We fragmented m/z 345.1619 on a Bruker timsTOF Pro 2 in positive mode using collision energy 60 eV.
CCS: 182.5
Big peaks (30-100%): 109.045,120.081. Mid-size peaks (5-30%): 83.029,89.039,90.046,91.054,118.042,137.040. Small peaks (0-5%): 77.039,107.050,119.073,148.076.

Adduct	[M+H]+
Formula	C19H21FN2O3
Smiles	CNC(=O)c1ccc(CN(C)Cc2cc(F)cc3c2OCOC3)cc1
